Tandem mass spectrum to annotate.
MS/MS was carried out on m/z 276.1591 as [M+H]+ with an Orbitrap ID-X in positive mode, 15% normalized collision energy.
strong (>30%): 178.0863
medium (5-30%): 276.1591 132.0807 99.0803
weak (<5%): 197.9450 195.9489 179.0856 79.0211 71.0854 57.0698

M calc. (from [M+H]+): 276.1591 - 1.0073 = 275.1518 Da
At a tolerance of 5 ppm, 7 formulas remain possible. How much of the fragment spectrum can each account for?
C16H21NO3 -1.2 ppm, 95%
C11H22ClN5O +1.9 ppm, 90%
C9H21N7OS -3.7 ppm, 91%
C9H18FN7O2 +4.4 ppm, 90%
Top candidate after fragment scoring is C16H21NO3 at -1.2 ppm with RDBE 7.
Working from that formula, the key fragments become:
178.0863 C10H12NO2+, loss of C6H10O
132.0807 C9H10N+, loss of C7H12O3
99.0803 C6H11O+, loss of C10H11NO2
Which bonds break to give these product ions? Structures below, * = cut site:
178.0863 *N1Cc2ccccc2CC1C(=O)O
132.0807 *C1Cc2ccccc2CN1*
99.0803 *C(=O)CC(C)(C)C
Identified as CC(C)(C)CC(=O)N1Cc2ccccc2CC1C(=O)O (molecular formula C16H21NO3).
